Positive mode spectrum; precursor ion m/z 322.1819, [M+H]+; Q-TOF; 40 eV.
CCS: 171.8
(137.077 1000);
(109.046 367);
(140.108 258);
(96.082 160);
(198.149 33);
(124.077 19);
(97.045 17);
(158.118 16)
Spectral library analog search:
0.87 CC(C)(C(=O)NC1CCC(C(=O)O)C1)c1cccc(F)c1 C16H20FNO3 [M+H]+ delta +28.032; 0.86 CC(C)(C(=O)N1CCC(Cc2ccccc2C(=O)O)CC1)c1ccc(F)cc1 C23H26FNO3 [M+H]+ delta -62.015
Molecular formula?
C18H24FNO3
Annotated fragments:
198.149 C11H20NO2+, 140.108 C8H14NO+, 137.077 C9H10F+, 109.046 C7H6F+, 96.082 C6H10N+
Are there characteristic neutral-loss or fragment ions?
109.046 = fluorobenzyl
Structure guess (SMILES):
CC(C)(C(=O)N1CCCC(CCC(=O)O)C1)c1ccc(F)cc1
